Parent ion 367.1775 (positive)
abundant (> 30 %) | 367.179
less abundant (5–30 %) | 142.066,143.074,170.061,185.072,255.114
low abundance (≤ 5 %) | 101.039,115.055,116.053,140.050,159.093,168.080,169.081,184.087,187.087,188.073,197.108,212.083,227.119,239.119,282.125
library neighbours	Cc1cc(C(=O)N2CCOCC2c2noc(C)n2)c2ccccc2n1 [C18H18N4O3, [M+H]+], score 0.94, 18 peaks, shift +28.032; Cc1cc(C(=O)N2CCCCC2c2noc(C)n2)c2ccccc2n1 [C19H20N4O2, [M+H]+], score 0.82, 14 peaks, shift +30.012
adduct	[M+H]+
formula	C20H22N4O3
smiles	Cc1cc(C(=O)N2CCOCC2c2noc(C(C)C)n2)c2ccccc2n1
instrument	Bruker timsTOF Pro 2
collision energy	20/40/60 eV combined
ccs	193.6
